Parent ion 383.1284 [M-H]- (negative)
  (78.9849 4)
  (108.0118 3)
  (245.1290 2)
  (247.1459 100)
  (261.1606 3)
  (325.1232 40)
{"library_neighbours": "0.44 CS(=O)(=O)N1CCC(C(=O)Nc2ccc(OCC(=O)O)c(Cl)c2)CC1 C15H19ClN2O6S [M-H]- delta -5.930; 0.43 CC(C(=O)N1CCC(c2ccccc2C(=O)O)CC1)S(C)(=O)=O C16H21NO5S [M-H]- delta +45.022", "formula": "C17H24N2O6S", "fragments": "325.1232 C15H21N2O4S-; 247.1459 C14H19N2O2-; 108.0118 C2H6NO2S-; 78.9849 CH3O2S-", "rdbe": "7", "smiles": "O=C(O)COc1cccc(C(=O)N2CCCC(CN(C)S(C)(=O)=O)C2)c1", "name": "2-(3-{3-[(N-methylmethanesulfonamido)methyl]piperidine-1-carbonyl}phenoxy)acetic acid", "instrument": "Bruker timsTOF Pro 2", "collision_energy": "40 eV", "ccs": "184.9"}
